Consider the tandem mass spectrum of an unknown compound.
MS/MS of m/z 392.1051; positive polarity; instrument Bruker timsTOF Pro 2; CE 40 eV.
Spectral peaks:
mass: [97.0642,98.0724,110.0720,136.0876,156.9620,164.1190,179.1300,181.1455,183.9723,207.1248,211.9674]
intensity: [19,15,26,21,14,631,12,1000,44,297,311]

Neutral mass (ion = [M+H]+): 392.1051 - 1.0073 = 391.0978 Da.
Formula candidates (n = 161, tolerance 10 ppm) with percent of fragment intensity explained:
C15H20Cl2FN5O2 0.0 ppm, 100%
C12H17N5O10 +0.7 ppm, 100%
C13H21N5O5S2 -1.5 ppm, 100%
C9H17F4N9S2 -1.6 ppm, 100%
C18H19Cl2N5O +3.0 ppm, 100%
The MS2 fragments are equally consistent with C18H19Cl2N5O and with C12H17N5O10; C18H19Cl2N5O is the formula (+3.0 ppm, RDBE 11).
With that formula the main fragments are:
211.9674 C9H4Cl2NO+, loss of C9H16N4
207.1248 C10H15N4O+, loss of C8H5Cl2N
183.9723 C8H4Cl2N+, loss of C10H16N4O
181.1455 C9H17N4+, loss of C9H3Cl2NO
164.1190 C9H14N3+, loss of C9H6Cl2N2O
Fragment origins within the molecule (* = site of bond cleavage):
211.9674 *C(=O)c1[nH]c2ccc(Cl)cc2c1Cl
207.1248 *C(=O)N1CCC(Cc2nncn2C)CC1
183.9723 *c1[nH]c2ccc(Cl)cc2c1Cl
181.1455 *N1CCC(Cc2nncn2C)CC1
Taken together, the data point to Cn1cnnc1CC1CCN(C(=O)c2[nH]c3ccc(Cl)cc3c2Cl)CC1 (C18H19Cl2N5O).
